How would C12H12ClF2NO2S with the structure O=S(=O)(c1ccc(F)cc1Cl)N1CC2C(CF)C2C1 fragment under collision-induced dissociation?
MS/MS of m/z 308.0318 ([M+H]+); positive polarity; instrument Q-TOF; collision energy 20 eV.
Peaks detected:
big peaks (above 30% of base peak):
192.952,221.979
mid-size peaks (5-30%):
94.066,144.985
small peaks (below 5%):
95.073,128.990,288.026,308.032
CCS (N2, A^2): 157.4
